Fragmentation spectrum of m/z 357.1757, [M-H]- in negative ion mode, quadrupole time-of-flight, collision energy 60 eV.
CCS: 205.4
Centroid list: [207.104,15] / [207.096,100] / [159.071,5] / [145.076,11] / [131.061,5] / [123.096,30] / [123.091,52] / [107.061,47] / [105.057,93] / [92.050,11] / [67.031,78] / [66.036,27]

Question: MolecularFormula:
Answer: C19H26N4OS
Question: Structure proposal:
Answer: CC(C)(C)n1cc(C(=O)Nc2cccc(CN3CCSCC3)c2)cn1
